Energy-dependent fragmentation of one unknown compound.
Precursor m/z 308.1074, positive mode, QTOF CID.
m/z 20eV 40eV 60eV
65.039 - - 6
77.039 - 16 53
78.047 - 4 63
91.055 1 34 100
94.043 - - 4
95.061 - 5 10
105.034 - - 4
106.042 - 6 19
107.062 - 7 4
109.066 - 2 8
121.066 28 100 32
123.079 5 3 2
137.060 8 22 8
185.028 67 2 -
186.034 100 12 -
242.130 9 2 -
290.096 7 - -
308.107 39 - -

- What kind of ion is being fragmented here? [M+H]+
- Peak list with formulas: 185.028 C8H9O3S+, 121.066 C8H9O+, 95.061 C5H7N2+, 91.055 C7H7+, 78.047 C6H6+, 77.039 C6H5+
- Which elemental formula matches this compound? C14H17N3O3S
- Molecular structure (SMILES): COc1ccc(S(=O)(=O)NCc2nccc(C)n2)c(C)c1
- So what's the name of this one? 4-methoxy-2-methyl-N-[(4-methylpyrimidin-2-yl)methyl]benzene-1-sulfonamide
